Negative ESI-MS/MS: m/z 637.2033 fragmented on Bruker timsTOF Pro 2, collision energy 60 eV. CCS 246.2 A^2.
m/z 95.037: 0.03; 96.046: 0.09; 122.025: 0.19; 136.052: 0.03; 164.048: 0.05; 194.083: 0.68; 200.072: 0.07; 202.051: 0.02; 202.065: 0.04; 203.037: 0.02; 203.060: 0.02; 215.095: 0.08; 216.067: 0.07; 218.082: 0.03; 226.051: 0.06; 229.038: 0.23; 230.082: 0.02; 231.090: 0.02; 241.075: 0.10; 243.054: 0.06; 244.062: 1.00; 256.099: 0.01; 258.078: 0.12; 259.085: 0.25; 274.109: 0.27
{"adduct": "[2M-H]-", "neutral_mass": "319.1056", "formula": "C16H17NO6", "precursor_ion": "C32H33N2O12-", "smiles": "COc1cc(C)c(C(=O)NCc2ccc(C(=O)O)o2)cc1OC"}
